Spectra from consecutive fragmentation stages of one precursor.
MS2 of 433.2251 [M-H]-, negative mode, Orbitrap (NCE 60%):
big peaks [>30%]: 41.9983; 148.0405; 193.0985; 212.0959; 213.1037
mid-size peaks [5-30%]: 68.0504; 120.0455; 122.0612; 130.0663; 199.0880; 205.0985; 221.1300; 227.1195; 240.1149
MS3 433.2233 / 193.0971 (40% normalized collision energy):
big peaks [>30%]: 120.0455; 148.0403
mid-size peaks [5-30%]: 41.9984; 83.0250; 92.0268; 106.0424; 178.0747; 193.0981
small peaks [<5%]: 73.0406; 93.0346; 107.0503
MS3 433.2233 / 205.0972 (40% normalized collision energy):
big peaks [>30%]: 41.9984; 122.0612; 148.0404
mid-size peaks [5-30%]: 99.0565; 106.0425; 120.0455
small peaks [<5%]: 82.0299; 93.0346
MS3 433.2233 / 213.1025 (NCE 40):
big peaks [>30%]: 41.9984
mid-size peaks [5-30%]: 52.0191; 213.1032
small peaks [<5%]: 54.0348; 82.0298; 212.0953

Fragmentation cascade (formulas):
C25H29N4O3-, minus C15H16N2O gives C10H13N2O2-
C25H29N4O3-, minus C14H16N2O gives C11H13N2O2-
C25H29N4O3-, minus C12H16N2O2 gives C13H13N2O-
formula: C25H30N4O3
class: Carboxylic acids and derivatives
smiles: COc1cccc(CNC(=O)CN2CCC3(CC2)N=C(c2ccc(C)c(C)c2)C(=O)N3)c1
